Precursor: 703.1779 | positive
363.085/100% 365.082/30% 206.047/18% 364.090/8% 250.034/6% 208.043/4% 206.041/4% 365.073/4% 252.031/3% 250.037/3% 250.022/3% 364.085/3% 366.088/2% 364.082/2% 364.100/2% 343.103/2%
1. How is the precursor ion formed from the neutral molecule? [2M+Na]+
2. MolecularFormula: C14H17ClN4O4
3. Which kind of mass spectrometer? Bruker timsTOF Pro 2
4. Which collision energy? stepped 20/40/60 eV
5. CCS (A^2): 247.4
